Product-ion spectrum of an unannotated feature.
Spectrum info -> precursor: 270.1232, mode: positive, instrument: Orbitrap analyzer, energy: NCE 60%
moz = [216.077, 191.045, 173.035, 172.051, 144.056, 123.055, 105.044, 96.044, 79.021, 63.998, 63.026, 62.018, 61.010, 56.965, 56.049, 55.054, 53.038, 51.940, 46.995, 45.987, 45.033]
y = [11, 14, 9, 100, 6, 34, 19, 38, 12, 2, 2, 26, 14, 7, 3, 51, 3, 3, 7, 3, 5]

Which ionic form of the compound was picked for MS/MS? [M+H-H2O]+
Peak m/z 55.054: C4H7+
Loss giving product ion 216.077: C4H6
Which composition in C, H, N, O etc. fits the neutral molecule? C15H17N3O3
From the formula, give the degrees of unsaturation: 9
Structure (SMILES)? O=C(c1cnc2ccccn2c1=O)N(CCO)C1CCC1
Give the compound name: N-cyclobutyl-N-(2-hydroxyethyl)-4-oxo-4H-pyrido[1,2-a]pyrimidine-3-carboxamide
